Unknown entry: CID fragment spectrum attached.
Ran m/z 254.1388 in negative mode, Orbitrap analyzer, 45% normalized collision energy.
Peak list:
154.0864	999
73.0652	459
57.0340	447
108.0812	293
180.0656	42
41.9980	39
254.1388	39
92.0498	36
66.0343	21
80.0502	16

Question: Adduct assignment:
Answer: [M-H]-
Question: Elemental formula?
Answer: C13H21NO4
Question: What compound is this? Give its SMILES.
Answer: CC(C)(C)OC(=O)N1CC2C(C1C(=O)O)C2(C)C
